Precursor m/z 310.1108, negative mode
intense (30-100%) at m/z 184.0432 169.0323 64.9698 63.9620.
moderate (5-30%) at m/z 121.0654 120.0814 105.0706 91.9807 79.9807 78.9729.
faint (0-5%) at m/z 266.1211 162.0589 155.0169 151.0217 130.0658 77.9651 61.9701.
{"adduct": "[M-H]-", "candidate_formulas": "C16H14FN5O (-0.5 ppm), C15H21NO4S (-3.4 ppm), C15H18FNO5 (+3.8 ppm), C12H23Cl2N3O2 (+4.3 ppm); 18 CHNOPSFCl formulas within 5 ppm", "formula": "C15H21NO4S", "groups": "carboxylic acid, sulfonamide, benzene ring, pyrrolidine", "smiles": "Cc1ccc(C)c(S(=O)(=O)N2CCCC2CCC(=O)O)c1", "instrument": "Orbitrap ID-X", "collision_energy": "NCE 60"}
